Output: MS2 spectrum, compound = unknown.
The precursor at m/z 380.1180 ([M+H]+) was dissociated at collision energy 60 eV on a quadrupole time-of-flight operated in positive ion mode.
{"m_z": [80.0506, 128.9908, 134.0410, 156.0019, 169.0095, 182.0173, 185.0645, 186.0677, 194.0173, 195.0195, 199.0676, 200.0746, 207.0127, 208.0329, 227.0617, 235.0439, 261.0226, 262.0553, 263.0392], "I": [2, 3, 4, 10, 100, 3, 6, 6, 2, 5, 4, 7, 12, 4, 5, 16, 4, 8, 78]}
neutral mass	379.1099
formula	C18H19ClFN3O3
rdbe	10
smiles	C1CCc2c1c(C(=O)NC1(CO)CCOC1)nn2-c1ccc(Cl)cc1F
